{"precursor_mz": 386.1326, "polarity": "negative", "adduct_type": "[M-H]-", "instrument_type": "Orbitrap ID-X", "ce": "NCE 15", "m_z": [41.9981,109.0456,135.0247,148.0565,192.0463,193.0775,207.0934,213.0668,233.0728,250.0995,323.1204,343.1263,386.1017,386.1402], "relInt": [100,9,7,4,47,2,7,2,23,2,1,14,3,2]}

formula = C20H19F2N3O3
smiles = O=C(Cc1cccc(F)c1)NCC(=O)N1CCNC(=O)C1c1ccccc1F
